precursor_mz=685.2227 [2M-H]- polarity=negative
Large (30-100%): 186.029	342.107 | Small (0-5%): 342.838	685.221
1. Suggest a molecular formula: C15H16F3N3O3
2. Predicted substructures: carboxylic acid, nitrile, pyridine, trifluoromethyl
3. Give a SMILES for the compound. N#Cc1nc(NCC(C(=O)O)C2CCOCC2)ccc1C(F)(F)F
4. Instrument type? Bruker timsTOF Pro 2
5. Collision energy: stepped 20/40/60 eV
6. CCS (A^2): 249.0
